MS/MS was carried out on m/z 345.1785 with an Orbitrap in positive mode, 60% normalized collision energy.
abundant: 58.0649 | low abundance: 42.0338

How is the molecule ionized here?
[M+H]+
Candidate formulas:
C15H20N8O2 (+0.9 ppm), C12H29FN4O2S2 (-1.1 ppm), C20H25FN2S (-3.0 ppm), C14H25ClN6O2 (-4.4 ppm), C14H24N4O6 (+4.8 ppm); 24 CHNOPSFCl formulas within 5 ppm
Chemical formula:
C15H20N8O2
What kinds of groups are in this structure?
amide; tertiary amine; pyridine; piperazine
Predicted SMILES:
CN(C)CC(=O)N1CCN(C(=O)c2ccc(-n3cnnn3)cn2)CC1
Which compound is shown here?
2-(dimethylamino)-1-{4-[5-(1H-1,2,3,4-tetrazol-1-yl)pyridine-2-carbonyl]piperazin-1-yl}ethan-1-one
